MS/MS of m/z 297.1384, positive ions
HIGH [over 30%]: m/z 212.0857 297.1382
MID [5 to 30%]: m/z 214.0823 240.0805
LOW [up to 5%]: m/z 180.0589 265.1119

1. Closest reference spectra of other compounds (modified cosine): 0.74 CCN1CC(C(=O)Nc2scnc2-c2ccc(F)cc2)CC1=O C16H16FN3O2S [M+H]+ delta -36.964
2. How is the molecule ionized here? [M+H]+
3. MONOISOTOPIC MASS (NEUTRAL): 296.1307
4. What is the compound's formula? C13H20N4O2S
5. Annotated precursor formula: C13H21N4O2S+
6. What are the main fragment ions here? 240.0805 C10H14N3O2S+, 212.0857 C9H14N3OS+
7. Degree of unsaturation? 6
8. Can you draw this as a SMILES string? O(C)CCc1nsc(N2CCCC2C(=O)NC2CC2)n1
9. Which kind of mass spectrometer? Bruker timsTOF Pro 2
10. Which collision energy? 20 eV
11. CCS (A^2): 165.4
